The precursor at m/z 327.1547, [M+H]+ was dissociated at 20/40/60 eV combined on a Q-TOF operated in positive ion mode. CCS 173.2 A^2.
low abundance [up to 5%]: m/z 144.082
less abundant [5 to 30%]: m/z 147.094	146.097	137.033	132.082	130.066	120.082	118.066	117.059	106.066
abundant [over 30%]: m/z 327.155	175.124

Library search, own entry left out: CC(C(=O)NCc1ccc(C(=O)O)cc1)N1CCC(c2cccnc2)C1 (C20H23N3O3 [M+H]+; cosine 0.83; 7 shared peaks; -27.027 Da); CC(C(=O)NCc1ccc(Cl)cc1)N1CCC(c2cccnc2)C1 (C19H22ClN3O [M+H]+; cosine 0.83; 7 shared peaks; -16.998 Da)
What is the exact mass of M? 326.1467
Give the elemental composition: C14H17F3N6
Structure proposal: FC(F)(F)Cn1nnnc1CN1CCCC(c2ccncc2)C1
